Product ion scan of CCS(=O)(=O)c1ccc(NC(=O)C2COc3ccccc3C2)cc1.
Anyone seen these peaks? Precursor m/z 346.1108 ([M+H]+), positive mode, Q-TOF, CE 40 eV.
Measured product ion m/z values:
mz,intensity,formula
105.070,100,C8H9+
133.065,88,C9H9O+
140.017,14,C6H6NOS+
93.057,11,C6H7N+
108.045,9,
79.054,8,C6H7+
107.049,7,C7H7O+
103.055,7,C8H7+
77.039,6,C6H5+
198.059,6,C9H12NO2S+
186.059,5,C8H12NO2S+
115.055,4,C9H7+
212.040,3,
91.054,3,C7H7+
222.059,3,C11H12NO2S+
141.000,3,C6H5O2S+
CCS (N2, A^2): 187.0
